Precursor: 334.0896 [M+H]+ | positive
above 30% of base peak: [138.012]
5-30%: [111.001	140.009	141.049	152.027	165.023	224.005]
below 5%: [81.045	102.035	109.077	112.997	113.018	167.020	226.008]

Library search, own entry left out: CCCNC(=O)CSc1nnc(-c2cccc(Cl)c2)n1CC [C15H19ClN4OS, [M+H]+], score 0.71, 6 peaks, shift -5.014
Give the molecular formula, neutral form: C15H16ClN5S
Determine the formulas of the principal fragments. 224.005 C9H7ClN3S+; 138.012 C5H4N3S+; 111.001 C4H3N2S+
Functional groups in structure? thioether, benzene ring, imidazole, aryl chloride
Elucidated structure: Cn1c(SCCCn2ccnc2)nnc1-c1cccc(Cl)c1
Instrument: Bruker timsTOF Pro 2
Which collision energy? 60 eV
Collision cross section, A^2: 182.4
